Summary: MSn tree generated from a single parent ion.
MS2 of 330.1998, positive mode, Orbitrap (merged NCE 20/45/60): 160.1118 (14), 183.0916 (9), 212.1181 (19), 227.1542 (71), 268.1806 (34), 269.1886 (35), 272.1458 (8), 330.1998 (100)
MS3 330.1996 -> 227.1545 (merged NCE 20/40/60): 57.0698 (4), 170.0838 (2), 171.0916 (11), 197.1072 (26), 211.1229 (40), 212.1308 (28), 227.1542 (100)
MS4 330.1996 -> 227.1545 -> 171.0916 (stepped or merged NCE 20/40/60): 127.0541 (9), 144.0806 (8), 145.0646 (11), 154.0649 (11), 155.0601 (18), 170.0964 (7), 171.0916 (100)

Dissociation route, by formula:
C19H28N3S+ -(C4H9NS)-> C15H19N2+ -(C4H8)-> C11H11N2+
Question: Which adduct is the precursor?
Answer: [M+H]+
Question: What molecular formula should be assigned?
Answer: C19H27N3S
Question: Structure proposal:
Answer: CCSC1=NC2(CCNCC2)N=C1c1ccc(C(C)(C)C)cc1
